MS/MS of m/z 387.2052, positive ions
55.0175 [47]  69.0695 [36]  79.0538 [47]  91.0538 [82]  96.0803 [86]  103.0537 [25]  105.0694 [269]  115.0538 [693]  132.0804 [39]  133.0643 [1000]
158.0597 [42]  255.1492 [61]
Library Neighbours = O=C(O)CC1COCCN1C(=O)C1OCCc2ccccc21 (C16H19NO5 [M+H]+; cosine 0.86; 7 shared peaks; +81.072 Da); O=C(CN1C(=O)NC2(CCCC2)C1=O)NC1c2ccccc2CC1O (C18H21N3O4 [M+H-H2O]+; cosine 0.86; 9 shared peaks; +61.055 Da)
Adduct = [M+H]+
Candidate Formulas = C16H34O8S (+1.3 ppm), C17H30N4O4S (-2.2 ppm), C25H26N2O2 (-3.9 ppm); 39 CHNOPSFCl formulas within 5 ppm
Formula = C25H26N2O2
Diagnostic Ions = 91.0538 = benzyl/tropylium
Rdbe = 14
Smiles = c12ccccc1C1N=C(C(CC)(CC)C3=NC4c5ccccc5CC4O3)OC1C2
Instrument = Orbitrap ID-X
Collision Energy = NCE 60%
